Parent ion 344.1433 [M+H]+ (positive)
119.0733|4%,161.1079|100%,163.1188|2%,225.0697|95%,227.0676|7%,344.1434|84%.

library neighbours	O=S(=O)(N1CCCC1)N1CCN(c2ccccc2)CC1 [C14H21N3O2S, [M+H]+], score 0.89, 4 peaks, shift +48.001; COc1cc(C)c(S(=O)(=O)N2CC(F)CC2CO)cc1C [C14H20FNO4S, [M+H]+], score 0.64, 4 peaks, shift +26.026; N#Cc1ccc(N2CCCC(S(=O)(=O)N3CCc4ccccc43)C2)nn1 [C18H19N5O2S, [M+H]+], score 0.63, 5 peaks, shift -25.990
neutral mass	343.1354
formula	C18H21N3O2S
fragments	161.1079 C10H13N2+; 119.0733 C8H9N+
smiles	O=S(=O)(C1CCCN(c2ccccn2)C1)N1CCc2ccccc21
instrument	Bruker timsTOF Pro 2
collision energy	20 eV
ccs	174.4
